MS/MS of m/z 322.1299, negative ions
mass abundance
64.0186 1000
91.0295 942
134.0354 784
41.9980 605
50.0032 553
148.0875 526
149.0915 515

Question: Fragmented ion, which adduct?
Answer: [M-H]-
Question: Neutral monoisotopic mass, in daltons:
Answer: 323.1382
Question: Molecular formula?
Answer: C17H17N5O2
Question: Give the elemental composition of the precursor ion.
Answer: C17H16N5O2-
Question: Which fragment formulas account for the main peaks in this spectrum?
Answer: 64.0186 C4H2N-, 50.0032 C3N-, 41.9980 CNO-
Question: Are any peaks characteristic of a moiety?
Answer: 41.9980 = cyanate
Question: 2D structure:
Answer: Cc1ccc(CNC(=O)Cc2nnc(-c3cnccn3)o2)cc1C
Question: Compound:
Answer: N-[(3,4-DIMETHYLPHENYL)METHYL]-2-[5-(PYRAZIN-2-YL)-1,3,4-OXADIAZOL-2-YL]ACETAMIDE
Question: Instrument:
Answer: Orbitrap ID-X
Question: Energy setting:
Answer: 60% (normalized)
